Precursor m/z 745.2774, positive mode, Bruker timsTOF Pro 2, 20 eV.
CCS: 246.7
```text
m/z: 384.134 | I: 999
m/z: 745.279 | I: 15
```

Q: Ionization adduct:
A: [2M+Na]+
Q: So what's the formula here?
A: C18H20FN3O4
